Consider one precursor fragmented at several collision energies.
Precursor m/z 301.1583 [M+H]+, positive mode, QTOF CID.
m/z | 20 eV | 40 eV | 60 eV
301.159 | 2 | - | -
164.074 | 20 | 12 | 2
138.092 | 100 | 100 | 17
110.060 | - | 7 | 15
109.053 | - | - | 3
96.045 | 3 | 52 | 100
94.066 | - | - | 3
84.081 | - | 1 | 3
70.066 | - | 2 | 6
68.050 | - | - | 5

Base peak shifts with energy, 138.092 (C8H12NO+) first, then 96.045 (C5H6NO+) at the top of the ramp.
Fragments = 164.074 C6H14NO2S+; 138.092 C8H12NO+; 110.060 C6H8NO+; 96.045 C5H6NO+
Formula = C14H24N2O3S
Smiles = CCCc1nc(C)c(CN2CCC(CS(C)(=O)=O)C2)o1
Name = 5-{[3-(methanesulfonylmethyl)pyrrolidin-1-yl]methyl}-4-methyl-2-propyl-1,3-oxazole
